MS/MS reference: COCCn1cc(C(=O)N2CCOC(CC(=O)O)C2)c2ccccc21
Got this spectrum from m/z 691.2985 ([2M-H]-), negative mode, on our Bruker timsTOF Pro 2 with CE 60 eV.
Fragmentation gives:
tall (> 30 %): 174.091,218.082,301.155,345.145
medium (5–30 %): 271.144
short (≤ 5 %): 116.050,170.061,190.090,216.104,283.145
